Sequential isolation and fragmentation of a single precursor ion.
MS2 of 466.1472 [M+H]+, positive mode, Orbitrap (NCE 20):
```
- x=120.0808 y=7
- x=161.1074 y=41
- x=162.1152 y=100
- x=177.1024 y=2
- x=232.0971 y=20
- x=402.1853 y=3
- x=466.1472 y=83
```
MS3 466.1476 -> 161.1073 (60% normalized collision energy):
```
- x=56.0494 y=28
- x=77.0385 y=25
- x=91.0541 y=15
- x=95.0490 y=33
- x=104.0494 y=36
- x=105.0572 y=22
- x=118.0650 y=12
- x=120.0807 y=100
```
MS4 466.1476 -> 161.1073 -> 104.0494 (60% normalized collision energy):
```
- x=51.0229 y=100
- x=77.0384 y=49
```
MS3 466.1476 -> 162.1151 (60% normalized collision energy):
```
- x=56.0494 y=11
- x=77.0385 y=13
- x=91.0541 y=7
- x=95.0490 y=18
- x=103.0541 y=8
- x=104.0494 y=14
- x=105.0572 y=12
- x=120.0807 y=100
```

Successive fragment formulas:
C21H28N3O5S2+ -(C11H15NO5S2)-> C10H13N2+ -(C3H7N)-> C7H6N+
C21H28N3O5S2+ -(C11H14NO5S2)-> C10H14N2+
Best-fit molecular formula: C21H27N3O5S2. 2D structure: COc1ccc(N2CCCCS2(=O)=O)cc1S(=O)(=O)N1CCN(c2ccccc2)CC1. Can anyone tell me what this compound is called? 4-(1,1-dioxido-1,2-thiazinan-2-yl)-2-[(4-phenyl-1-piperazinyl)sulfonyl]phenyl methyl ether.
